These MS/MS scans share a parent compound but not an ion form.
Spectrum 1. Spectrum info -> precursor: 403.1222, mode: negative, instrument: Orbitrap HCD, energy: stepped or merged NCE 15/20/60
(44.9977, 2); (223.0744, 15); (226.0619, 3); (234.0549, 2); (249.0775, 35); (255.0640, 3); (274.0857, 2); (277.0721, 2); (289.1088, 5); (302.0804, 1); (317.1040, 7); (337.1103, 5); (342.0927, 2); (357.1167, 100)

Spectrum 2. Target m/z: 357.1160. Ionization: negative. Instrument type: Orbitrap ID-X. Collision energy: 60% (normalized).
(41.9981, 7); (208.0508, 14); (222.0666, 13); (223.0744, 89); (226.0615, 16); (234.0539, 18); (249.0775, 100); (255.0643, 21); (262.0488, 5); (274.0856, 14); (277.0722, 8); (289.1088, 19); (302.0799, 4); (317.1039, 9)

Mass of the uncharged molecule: 358.1240 from 403.1222 as [M+HCOO]-; 358.1233 from 357.1160 as [M-H]-.
Q: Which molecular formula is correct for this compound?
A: C18H16F2N4O2
Q: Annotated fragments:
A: from the [M-H]- precursor, 289.1088 C17H13N4O-, 249.0775 C14H9N4O-, 223.0744 C13H9N3O-, 222.0666 C13H8N3O-, 208.0508 C12H6N3O-
Q: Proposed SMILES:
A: Cn1c(=O)[nH]c2ncc(-c3cccc(C(=O)NC4(C(F)F)CC4)c3)cc21
